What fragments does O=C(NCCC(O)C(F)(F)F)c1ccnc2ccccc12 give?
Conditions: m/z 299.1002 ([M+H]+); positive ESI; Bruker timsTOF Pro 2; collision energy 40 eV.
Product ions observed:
intense [>30%]: m/z 129.058 130.066 [C9H8N+] 146.060 299.100 [C14H14F3N2O2+]
moderate [5-30%]: m/z 128.050 [C9H6N+] 143.073 145.076 [C9H9N2+] 156.080 157.079 171.093 173.071 [C10H9N2O+] 185.071 [C11H9N2O+] 271.106 [C13H14F3N2O+]
